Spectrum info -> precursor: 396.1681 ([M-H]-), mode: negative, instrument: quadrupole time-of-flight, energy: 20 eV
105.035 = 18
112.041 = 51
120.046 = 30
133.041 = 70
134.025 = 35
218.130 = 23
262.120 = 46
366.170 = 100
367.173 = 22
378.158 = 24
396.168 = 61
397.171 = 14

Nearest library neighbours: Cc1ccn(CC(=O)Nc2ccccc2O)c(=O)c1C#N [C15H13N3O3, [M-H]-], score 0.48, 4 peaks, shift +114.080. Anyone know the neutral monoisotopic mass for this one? 397.1750. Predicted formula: C20H23N5O4. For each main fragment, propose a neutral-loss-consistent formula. 366.170 C20H22N4O3-; 262.120 C13H16N3O3-; 134.025 C7H4NO2-; 133.041 C7H5N2O-; 112.041 C5H6NO2-. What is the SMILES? C(NC(=O)C1CCC(=O)N(C2CC2)C1c1ccnn1C)c1ccccc1[N+](=O)[O-].
